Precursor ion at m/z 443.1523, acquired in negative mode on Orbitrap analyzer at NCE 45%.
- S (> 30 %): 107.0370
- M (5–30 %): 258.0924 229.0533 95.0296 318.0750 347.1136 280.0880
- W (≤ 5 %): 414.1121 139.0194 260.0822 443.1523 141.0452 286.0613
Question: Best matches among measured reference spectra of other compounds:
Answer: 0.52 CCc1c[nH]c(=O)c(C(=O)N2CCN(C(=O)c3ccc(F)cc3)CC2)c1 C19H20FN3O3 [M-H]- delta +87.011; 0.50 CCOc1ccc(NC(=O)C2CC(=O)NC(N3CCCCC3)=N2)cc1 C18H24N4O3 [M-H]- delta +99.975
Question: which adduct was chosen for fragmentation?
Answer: [M-H]-
Question: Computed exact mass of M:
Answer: 444.1598
Question: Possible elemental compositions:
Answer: C22H26Cl2N6 (-0.1 ppm), C25H21FN4O3 (-0.4 ppm), C19H26ClF5N2O2 (-1.6 ppm), C23H26FN2O4P (-4.2 ppm); 112 CHNOPSFCl formulas within 5 ppm
Question: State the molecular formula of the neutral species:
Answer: C25H21FN4O3
Question: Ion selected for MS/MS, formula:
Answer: C25H20FN4O3-
Question: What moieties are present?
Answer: amide, benzene ring, pyrazole, aryl fluoride
Question: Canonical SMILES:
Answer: CCOc1ccc(NC(=O)c2cnn(-c3ccccc3)c2NC(=O)c2ccccc2F)cc1
